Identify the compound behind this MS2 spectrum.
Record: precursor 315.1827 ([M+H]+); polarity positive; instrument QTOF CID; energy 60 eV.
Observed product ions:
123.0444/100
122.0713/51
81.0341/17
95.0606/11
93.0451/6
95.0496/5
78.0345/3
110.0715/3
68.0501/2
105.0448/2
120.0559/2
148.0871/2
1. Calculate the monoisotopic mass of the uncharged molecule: 314.1743
2. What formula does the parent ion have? C17H23N4O2+
3. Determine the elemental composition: C17H22N4O2
4. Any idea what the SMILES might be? Cc1cc(C(=O)NC2CCN(c3ncncc3C)CC2)c(C)o1
